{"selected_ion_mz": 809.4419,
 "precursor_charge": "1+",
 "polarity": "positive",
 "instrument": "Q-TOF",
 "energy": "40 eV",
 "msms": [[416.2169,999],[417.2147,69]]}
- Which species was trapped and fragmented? [2M+Na]+
- Identify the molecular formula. C21H27N7O
- Peak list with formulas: 416.2169 C21H27N7NaO+
